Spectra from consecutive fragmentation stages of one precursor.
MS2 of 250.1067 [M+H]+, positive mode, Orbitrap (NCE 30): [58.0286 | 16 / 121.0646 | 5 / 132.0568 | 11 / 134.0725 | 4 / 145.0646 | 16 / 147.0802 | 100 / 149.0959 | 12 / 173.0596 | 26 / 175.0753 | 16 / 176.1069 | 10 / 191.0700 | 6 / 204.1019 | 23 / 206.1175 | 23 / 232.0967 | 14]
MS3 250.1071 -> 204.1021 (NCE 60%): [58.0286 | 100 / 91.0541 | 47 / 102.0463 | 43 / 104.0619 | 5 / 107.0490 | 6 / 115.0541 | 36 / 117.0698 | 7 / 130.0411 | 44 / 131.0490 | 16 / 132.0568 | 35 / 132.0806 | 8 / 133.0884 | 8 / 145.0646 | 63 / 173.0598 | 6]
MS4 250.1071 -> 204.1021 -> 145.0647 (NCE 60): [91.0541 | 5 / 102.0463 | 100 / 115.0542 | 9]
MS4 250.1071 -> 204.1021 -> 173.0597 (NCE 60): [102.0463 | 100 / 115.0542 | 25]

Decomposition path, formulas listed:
C13H16NO4+ -(CH2O2)-> C12H14NO2+ -(C2H5NO)-> C10H9O+
C13H16NO4+ -(CH2O2)-> C12H14NO2+ -(CH5N)-> C11H9O2+
{"formula": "C13H15NO4", "smiles": "COc1ccc(C2C(C(=O)O)CC(=O)N2C)cc1"}
